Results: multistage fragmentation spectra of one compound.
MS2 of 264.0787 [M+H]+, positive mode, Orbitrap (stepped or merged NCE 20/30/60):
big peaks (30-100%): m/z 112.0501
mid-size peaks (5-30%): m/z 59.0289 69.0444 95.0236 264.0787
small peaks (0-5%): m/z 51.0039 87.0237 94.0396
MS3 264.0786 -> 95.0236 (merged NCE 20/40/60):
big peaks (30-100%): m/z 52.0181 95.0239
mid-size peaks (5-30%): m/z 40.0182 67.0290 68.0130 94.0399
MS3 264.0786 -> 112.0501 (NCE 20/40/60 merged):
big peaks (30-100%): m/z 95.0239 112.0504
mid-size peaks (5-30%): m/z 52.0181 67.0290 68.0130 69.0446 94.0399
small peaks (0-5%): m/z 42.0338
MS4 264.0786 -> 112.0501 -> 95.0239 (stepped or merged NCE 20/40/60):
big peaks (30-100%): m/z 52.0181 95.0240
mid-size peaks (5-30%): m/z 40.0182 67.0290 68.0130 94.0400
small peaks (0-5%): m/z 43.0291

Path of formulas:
C9H12F2N3O4+ -(C5H9F2NO3)-> C4H3N2O+
C9H12F2N3O4+ -(C5H6F2O3)-> C4H6N3O+ -(H3N)-> C4H3N2O+
Q: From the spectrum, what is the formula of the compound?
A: C9H11F2N3O4
Q: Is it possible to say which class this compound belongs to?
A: Pyrimidine nucleosides / Pyrimidine 2-deoxyribonucleosides
Q: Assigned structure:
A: Nc1ccn(C2OC(CO)C(O)C2(F)F)c(=O)n1
Q: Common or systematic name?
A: gemcitabine
Q: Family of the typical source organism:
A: Trichocomaceae
